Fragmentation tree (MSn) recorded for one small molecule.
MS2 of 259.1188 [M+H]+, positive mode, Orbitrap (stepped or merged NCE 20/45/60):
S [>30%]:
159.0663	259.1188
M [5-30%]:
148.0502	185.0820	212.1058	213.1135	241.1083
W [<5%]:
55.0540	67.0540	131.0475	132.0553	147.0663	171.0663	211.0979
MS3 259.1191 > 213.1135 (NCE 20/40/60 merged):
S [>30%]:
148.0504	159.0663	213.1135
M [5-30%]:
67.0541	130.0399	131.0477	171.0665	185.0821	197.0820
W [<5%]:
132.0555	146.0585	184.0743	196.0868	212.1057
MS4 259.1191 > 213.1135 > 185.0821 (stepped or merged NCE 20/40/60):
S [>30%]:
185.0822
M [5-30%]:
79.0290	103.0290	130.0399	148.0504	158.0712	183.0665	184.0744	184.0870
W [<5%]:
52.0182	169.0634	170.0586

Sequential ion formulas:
C13H15N4O2+ -(CH2O2)-> C12H13N4+ -(C2H4)-> C10H9N4+
1. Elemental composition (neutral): C13H14N4O2
2. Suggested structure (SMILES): O=C(O)C1CCN(c2ccc3nccnc3n2)CC1
